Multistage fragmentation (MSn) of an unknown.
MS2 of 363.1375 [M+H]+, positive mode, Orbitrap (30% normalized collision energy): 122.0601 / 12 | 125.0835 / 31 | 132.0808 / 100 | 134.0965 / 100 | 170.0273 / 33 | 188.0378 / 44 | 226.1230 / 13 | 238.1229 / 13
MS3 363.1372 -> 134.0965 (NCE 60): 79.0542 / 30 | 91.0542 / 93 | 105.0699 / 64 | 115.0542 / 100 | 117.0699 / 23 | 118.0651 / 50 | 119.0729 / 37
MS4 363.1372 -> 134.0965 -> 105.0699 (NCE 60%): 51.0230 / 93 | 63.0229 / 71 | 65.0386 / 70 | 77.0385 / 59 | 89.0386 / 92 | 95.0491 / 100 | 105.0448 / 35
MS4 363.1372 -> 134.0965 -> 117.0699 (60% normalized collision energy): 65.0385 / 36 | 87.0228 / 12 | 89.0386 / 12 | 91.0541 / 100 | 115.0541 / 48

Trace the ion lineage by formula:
C18H23N2O4S+ -(C9H11NO4S)-> C9H12N+ -(CH3N)-> C8H9+
C18H23N2O4S+ -(C9H11NO4S)-> C9H12N+ -(H3N)-> C9H9+
Proposed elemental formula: C18H22N2O4S. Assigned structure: CC(=O)N1CC2(C1)C(C(=O)N1CCc3ccccc3C1)CCS2(=O)=O.
